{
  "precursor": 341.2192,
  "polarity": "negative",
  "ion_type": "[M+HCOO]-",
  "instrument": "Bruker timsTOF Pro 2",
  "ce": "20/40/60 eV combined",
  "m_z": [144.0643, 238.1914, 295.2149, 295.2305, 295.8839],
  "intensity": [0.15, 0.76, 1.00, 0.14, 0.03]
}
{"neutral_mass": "296.2212", "formula": "C15H28N4O2", "fragments": "295.2149 C15H27N4O2-; 238.1914 C13H24N3O-", "smiles": "CC(C)C(C(=O)N1CC(NC(=O)NC)C1)N1CCCCC1"}
